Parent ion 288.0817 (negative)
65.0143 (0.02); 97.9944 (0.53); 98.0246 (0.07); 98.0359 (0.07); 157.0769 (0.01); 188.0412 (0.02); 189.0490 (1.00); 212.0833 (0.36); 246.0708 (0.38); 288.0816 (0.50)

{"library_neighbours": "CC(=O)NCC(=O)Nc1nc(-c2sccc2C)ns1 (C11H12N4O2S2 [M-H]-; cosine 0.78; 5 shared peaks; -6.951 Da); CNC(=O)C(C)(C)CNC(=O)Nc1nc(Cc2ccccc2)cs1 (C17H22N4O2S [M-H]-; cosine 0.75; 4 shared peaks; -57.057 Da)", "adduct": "[M-H]-", "neutral_mass": "289.0885", "formula": "C14H15N3O2S", "fragments": "246.0708 C12H12N3OS-; 189.0490 C10H9N2S-; 98.0246 C4H4NO2-; 97.9944 C3H2N2S-", "smiles": "CC(=O)NCC(=O)Nc1nc(Cc2ccccc2)cs1", "instrument": "Bruker timsTOF Pro 2", "collision_energy": "stepped 20/40/60 eV", "ccs": "174.3"}
